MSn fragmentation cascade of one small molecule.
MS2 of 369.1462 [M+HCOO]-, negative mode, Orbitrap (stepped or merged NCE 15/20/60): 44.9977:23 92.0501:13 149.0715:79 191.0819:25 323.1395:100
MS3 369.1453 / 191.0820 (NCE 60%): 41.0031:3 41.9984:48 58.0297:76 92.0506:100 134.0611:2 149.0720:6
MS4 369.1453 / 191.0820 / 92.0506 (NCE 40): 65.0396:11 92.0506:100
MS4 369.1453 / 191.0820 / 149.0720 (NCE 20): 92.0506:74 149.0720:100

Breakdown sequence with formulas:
C20H21N2O5-, minus C10H10O3 gives C10H11N2O2-, minus C4H5NO2 gives C6H6N-
C20H21N2O5-, minus C10H10O3 gives C10H11N2O2-, minus C2H2O gives C8H9N2O-
Chemical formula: C19H20N2O3. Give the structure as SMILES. CNC(=O)c1cccc(NC(=O)CC2OCCc3ccccc32)c1.
